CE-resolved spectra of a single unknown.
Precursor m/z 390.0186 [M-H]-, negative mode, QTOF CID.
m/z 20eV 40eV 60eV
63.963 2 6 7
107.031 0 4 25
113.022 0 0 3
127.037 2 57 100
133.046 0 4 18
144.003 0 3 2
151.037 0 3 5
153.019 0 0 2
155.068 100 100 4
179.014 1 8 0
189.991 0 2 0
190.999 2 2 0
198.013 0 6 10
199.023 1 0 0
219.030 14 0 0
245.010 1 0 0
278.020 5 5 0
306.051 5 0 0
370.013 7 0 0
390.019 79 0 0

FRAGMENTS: 219.030 C9H9F2O2S-, 198.013 C9H6ClFNO-, 127.037 C7H5F2-, 107.031 C7H4F-
FORMULA: C16H13ClF3NO3S
SMILES: CC(C(=O)Nc1ccc(Cl)cc1F)S(=O)(=O)Cc1ccc(F)c(F)c1
NAME: N-(4-chloro-2-fluorophenyl)-2-[(3,4-difluorophenyl)methanesulfonyl]propanamide
